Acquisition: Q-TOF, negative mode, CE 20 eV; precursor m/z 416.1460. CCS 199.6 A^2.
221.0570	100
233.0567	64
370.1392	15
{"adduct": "[M+HCOO]-", "formula": "C19H21N3O5", "fragments": "370.1392 C19H20N3O5-, 233.0567 C11H9N2O4-, 221.0570 C10H9N2O4-", "neutral_losses": "CH2O2 (formic acid from the adduct) to 370.1392", "groups": "amide; lactam; methoxy; benzene ring; furan", "smiles": "COc1ccc(C)cc1N1CC(C(=O)NCc2ccc(C(N)=O)o2)CC1=O"}
